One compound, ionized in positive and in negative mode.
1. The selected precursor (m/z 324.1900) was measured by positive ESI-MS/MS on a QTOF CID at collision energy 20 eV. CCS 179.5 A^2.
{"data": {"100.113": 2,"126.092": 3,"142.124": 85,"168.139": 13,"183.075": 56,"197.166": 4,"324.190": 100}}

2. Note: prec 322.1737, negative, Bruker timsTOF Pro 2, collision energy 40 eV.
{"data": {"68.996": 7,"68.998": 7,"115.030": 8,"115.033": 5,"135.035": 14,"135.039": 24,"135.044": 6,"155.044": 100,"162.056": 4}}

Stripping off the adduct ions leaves 323.1827 from 324.1900 as [M+H]+, 323.1810 from 322.1737 as [M-H]-.
formula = C14H24F3N3O2
fragments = from the [M+H]+ precursor, 197.166 C11H21N2O+, 183.075 C6H10F3N2O+, 168.139 C10H18NO+, 142.124 C8H16NO+, 126.092 C7H12NO+
smiles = C1CCCN(C(=O)CC(C)NCC(=O)NCC(F)(F)F)CC1
name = 2-{[4-(azepan-1-yl)-4-oxobutan-2-yl]amino}-N-(2,2,2-trifluoroethyl)acetamide
